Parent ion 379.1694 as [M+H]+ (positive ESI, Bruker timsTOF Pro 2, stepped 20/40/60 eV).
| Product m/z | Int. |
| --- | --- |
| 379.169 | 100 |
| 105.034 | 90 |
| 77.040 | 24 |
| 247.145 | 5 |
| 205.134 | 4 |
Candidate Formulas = C19H32ClFS2 (+0.9 ppm), C19H26N2O4S (+2.1 ppm), C21H24F2O4 (-5.7 ppm); 94 CHNOPSFCl formulas within 10 ppm
Formula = C19H26N2O4S
Diagnostic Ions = 105.034 = benzoyl; 77.040 = phenyl
Smiles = c1cccc(C(=O)N2CCCN(C(=O)CS(=O)(=O)C3CCCC3)CC2)c1
